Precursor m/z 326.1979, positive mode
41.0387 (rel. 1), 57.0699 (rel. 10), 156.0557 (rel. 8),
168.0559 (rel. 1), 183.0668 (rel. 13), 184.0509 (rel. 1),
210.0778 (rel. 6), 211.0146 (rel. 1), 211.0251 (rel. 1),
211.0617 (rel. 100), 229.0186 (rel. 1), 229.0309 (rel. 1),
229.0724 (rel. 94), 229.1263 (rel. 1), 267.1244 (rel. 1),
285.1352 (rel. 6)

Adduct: [M+H]+
Formula: C18H23N5O
Precursor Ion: C18H24N5O+
Fragments: 211.0617 C11H7N4O+; 183.0668 C10H7N4+; 57.0699 C4H9+
Smiles: CCCNC(=O)c1c(N)n(CC(C)C)c2nc3ccccc3nc12
Instrument: Orbitrap ID-X
Collision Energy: NCE 60
